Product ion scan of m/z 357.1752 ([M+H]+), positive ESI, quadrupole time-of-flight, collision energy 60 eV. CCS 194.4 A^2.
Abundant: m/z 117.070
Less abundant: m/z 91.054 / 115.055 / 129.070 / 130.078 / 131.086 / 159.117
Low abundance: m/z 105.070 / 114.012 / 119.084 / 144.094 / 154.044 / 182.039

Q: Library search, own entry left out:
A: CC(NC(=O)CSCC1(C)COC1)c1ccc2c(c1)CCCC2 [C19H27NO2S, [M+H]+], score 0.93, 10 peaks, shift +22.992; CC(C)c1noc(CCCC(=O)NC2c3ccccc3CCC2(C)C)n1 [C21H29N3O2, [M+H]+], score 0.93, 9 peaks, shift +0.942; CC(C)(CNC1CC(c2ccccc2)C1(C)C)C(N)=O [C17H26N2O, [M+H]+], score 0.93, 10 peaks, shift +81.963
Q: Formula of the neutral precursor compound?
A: C19H24N4OS
Q: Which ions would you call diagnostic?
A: 91.054 = benzyl/tropylium
Q: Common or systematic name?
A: 2-[(4-cyclopropyl-4H-1,2,4-triazol-3-yl)sulfanyl]-N-[1-(5,6,7,8-tetrahydronaphthalen-2-yl)ethyl]acetamide
Q: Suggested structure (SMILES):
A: CC(NC(=O)CSc1nncn1C1CC1)c1ccc2c(c1)CCCC2
